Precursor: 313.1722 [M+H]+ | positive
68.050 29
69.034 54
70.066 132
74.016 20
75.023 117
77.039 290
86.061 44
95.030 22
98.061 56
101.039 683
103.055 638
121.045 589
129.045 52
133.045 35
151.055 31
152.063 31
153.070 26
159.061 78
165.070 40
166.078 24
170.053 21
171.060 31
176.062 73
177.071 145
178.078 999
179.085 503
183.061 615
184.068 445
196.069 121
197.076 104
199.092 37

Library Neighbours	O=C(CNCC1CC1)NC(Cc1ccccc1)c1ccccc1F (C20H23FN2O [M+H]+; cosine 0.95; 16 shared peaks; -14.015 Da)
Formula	C19H21FN2O
Fragments	179.085 C14H11+, 178.078 C14H10+, 177.071 C11H10FO+, 121.045 C8H6F+, 103.055 C8H7+, 101.039 C8H5+, 77.039 C6H5+, 70.066 C4H8N+
Smiles	O=C(NC(Cc1ccccc1)c1ccccc1F)C1CCNC1
Instrument	Bruker timsTOF Pro 2
Collision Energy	60 eV
Ccs	177.1
